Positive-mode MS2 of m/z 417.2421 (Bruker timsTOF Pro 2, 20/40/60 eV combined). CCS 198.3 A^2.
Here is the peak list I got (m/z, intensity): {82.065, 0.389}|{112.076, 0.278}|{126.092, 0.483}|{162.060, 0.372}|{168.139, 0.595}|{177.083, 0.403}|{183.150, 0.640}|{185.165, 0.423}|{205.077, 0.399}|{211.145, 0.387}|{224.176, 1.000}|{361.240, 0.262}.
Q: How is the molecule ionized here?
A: [M+H]+
Q: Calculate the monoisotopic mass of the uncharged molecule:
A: 416.2336
Q: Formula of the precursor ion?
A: C21H30FN6O2+
Q: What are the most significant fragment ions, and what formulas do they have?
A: 211.145 C11H19N2O2+; 185.165 C10H21N2O+; 183.150 C10H19N2O+; 168.139 C10H18NO+; 126.092 C7H12NO+; 112.076 C6H10NO+; 82.065 C5H8N+
Q: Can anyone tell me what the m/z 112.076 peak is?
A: C6H10NO+
Q: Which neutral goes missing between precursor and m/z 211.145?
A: C10H11FN4
Q: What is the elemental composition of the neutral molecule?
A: C21H29FN6O2
Q: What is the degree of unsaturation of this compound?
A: 10
Q: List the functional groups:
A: amide; benzene ring; piperidine; aryl fluoride
Q: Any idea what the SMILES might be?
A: c1cc(F)ccc1CC(C(=O)N1CCC(C(=O)N(C)C(C)C)CC1)n1nnnc1C
